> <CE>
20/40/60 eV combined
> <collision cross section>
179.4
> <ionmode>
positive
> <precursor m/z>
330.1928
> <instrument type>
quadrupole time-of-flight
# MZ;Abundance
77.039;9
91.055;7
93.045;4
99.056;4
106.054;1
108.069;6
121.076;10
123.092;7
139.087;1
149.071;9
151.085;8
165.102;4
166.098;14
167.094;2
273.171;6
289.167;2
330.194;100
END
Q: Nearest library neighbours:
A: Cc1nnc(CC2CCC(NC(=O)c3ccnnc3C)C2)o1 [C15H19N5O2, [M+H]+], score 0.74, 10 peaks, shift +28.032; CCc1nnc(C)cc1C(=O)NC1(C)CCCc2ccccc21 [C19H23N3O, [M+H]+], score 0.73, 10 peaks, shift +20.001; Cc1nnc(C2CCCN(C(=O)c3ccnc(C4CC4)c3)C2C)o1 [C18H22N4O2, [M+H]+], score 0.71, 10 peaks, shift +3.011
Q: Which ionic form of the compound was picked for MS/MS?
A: [M+H]+
Q: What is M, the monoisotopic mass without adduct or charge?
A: 329.1852
Q: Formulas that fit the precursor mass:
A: C17H23N5O2 (+1.1 ppm), C17H31NOS2 (+2.5 ppm), C14H27ClF3N3 (+2.9 ppm), C15H22F3N5 (+8.5 ppm); 27 CHNOPSFCl formulas within 10 ppm
Q: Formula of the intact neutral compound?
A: C17H23N5O2
Q: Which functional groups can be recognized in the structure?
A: amide
Q: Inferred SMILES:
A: C1CC(NC(=O)c2cc(CC)nnc2C)CC1Cc1nnc(C)o1
